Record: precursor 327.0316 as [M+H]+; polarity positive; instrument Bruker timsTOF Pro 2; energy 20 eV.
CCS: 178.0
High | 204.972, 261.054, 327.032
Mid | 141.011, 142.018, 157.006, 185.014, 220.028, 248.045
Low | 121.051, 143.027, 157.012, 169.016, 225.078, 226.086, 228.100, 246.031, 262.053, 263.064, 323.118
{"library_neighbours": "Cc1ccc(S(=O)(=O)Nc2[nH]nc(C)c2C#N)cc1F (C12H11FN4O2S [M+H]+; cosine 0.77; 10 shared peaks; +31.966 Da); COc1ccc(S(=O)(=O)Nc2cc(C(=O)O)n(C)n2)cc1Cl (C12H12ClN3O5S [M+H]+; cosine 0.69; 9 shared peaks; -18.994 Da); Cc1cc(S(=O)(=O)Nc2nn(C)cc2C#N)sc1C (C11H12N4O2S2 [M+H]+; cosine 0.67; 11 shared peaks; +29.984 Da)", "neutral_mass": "326.0240", "candidate_formulas": "C12H11ClN4O3S (+0.9 ppm), C11H3FN10S (-1.1 ppm), C15H4F2N4O3 (-2.5 ppm), C7H6ClF3N8O2 (-3.4 ppm), C14H9ClF2N2O3 (-8.1 ppm); 111 CHNOPSFCl formulas within 10 ppm", "formula": "C12H11ClN4O3S", "precursor_ion": "C12H12ClN4O3S+", "groups": "methoxy; nitrile; sulfonamide; benzene ring; pyrazole; aryl chloride", "smiles": "COc1ccc(S(=O)(=O)Nc2[nH]nc(C)c2C#N)cc1Cl"}
